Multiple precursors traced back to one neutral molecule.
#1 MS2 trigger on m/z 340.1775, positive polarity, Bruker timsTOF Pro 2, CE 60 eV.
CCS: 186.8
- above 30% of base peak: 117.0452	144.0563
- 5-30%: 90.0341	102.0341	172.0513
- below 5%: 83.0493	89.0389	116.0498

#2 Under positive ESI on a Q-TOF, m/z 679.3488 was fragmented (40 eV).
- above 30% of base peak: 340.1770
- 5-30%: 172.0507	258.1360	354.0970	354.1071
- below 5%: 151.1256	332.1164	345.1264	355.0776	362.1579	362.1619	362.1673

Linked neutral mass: 339.1702 from 340.1775 as [M+H]+, 339.1708 from 679.3488 as [2M+H]+
Formula	C18H21N5O2
Fragments	from the [M+H]+ precursor, 172.0513 C9H6N3O+, 144.0563 C8H6N3+, 102.0341 C7H4N+, 90.0341 C6H4N+, 89.0389 C7H5+
Name	2-methyl-N-{1-[4-(1H-1,2,4-triazol-5-yl)benzoyl]pyrrolidin-3-yl}cyclopropane-1-carboxamide
Smiles	CC1CC1C(=O)NC1CCN(C(=O)c2ccc(-c3ncn[nH]3)cc2)C1
